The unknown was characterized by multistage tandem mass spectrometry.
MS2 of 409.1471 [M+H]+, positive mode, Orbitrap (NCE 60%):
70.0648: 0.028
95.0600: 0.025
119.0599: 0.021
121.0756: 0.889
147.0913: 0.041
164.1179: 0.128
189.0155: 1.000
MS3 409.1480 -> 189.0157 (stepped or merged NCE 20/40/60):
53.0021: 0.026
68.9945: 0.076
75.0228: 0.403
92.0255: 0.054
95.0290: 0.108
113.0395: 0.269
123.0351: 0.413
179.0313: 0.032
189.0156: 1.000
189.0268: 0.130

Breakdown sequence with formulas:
C19H20F3N4O3+ -(C11H16N4O)-> C8H4F3O2+
FORMULA: C19H19F3N4O3
NAME: N-{2-OXO-2-[4-(PYRIDIN-2-YL)PIPERAZIN-1-YL]ETHYL}-4-(TRIFLUOROMETHOXY)BENZAMIDE
SMILES: O=C(NCC(=O)N1CCN(c2ccccn2)CC1)c1ccc(OC(F)(F)F)cc1
